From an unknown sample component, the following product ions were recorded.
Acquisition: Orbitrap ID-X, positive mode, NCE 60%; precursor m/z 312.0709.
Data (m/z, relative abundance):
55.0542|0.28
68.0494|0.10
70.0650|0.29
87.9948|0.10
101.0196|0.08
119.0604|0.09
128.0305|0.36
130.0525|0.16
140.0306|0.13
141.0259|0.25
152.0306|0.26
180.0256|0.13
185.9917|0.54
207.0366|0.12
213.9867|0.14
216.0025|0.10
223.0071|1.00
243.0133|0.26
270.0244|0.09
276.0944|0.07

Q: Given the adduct [M+H]+, what is the neutral mass? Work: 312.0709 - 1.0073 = 311.0636 Da.
Taking C14H12ClF2N3O from the 26 candidates at 5 ppm (-0.2 ppm error, RDBE 9).
Product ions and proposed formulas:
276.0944 C14H12F2N3O+, loss of hydrogen chloride (ClH)
270.0244 C11H7ClF2N3O+, loss of C3H6
243.0133 C10H6ClF2N2O+, loss of C4H7N
223.0071 C10H5ClFN2O+, loss of C4H8FN
207.0366 C10H5F2N2O+, loss of C4H8ClN
70.0650 C4H8N+, loss of C10H5ClF2N2O; pyrrolinium (proline/pyrrolidine immonium)
68.0494 C4H6N+, loss of C10H7ClF2N2O
55.0542 C4H7+, loss of C10H6ClF2N3O
Portions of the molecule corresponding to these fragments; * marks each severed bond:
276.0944 *c1c(N2CCCC2)cnn(-c2ccc(F)cc2F)c1=O
243.0133 *c1cnn(-c2ccc(F)cc2F)c(=O)c1Cl
207.0366 *c1cnn(-c2ccc(F)cc2F)c(=O)c1*
70.0650 *N1CCCC1
The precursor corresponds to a C14H12ClF2N3O species with structure O=c1c(Cl)c(N2CCCC2)cnn1-c1ccc(F)cc1F.
